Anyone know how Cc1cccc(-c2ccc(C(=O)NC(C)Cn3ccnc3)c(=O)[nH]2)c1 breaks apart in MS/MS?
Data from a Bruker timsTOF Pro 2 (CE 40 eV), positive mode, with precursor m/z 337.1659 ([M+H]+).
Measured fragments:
193.0765 44 C13H9N2+
211.0873 999 C13H11N2O+
212.0712 101 C13H10NO2+
213.0820 31
269.1291 69 C16H17N2O2+
CCS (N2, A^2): 189.3
